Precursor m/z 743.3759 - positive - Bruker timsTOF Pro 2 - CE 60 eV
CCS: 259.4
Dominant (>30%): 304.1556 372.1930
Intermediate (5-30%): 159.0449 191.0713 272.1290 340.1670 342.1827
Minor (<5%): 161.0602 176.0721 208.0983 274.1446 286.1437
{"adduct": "[2M+H]+", "formula": "C20H25N3O4", "fragments": "372.1930 C20H26N3O4+, 340.1670 C19H22N3O3+, 272.1290 C16H18NO3+, 191.0713 C11H11O3+, 159.0449 C10H7O2+", "smiles": "COC1(c2cccc(C(=O)NC3CC(Cn4ccnc4)CC3O)c2)COC1"}
